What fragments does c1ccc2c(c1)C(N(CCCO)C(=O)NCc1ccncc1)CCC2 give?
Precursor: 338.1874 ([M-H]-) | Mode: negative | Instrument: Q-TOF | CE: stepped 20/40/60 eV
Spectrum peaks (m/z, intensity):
BIG PEAKS at m/z 105.046 133.041 280.146 338.188.
MID-SIZE PEAKS at m/z 78.035 91.055 208.108.
